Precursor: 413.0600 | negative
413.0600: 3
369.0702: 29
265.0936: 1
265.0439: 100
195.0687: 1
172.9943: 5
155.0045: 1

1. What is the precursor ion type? [M-H]-
2. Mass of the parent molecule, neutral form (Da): 414.0686
3. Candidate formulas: C13H17F6O6P (+1.4 ppm), C17H17Cl2FN4O3 (+2.7 ppm), C20H15FN2O5S (-3.1 ppm); 148 CHNOPSFCl formulas within 5 ppm
4. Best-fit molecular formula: C20H15FN2O5S
5. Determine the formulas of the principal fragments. 369.0702 C19H14FN2O3S-
6. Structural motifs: carboxylic acid, amide, aniline nitrogen, sulfonamide, benzene ring, aryl fluoride
7. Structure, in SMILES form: O=C(O)c1ccccc1C(=O)Nc1ccc(S(=O)(=O)Nc2ccc(F)cc2)cc1
8. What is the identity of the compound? 2-({4-[(4-fluoroanilino)sulfonyl]anilino}carbonyl)benzoic acid
9. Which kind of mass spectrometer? Orbitrap ID-X
10. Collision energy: 20% (normalized)
